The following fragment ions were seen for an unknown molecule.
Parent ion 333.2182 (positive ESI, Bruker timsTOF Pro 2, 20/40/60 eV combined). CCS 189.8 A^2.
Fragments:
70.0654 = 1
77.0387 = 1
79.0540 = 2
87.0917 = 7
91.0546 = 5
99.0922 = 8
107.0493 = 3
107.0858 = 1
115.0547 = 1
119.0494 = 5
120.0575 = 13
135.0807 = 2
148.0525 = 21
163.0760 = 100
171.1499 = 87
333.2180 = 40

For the [M+H]+ case the neutral comes to 333.2182 - 1.0073 = 332.2109 Da.
Considering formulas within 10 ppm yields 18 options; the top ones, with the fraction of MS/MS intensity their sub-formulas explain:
C12H28N8OS +0.7 ppm, 50%
C19H28N2O3 +2.8 ppm, 99%
C13H29N6O2P +5.9 ppm, 50%
C12H25FN8O2 +7.4 ppm, 59%
C14H26F2N6O -8.1 ppm, 51%
Fragment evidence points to C19H28N2O3; deviation +2.8 ppm, 7 rings plus double bonds.
Subformula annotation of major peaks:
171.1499 C9H19N2O+, loss of C10H10O2
163.0760 C10H11O2+, loss of C9H18N2O
148.0525 C9H8O2+, loss of C10H21N2O
120.0575 C8H8O+, loss of C11H21N2O2
119.0494 C8H7O+, loss of C11H22N2O2
99.0922 C5H11N2+, loss of C14H18O3
91.0546 C7H7+, loss of C12H22N2O3; benzyl/tropylium
87.0917 C4H11N2+, loss of C15H18O3
What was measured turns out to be CC(C)c1ccc(C(=O)N2CCN(C3CCOCC3)CC2)c(O)c1, i.e. C19H28N2O3.
